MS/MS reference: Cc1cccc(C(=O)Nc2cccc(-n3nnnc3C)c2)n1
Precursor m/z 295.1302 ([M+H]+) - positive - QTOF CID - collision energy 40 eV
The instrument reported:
strong (>30%): 92.050 [C6H6N+]
medium (5-30%): 65.039 90.034 [C6H4N+] 104.050 [C7H6N+] 131.061 142.066 170.061 208.088
weak (<5%): 94.066 [C6H8N+] 115.054 202.072 [C9H8N5O+] 249.114
CCS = 175.8
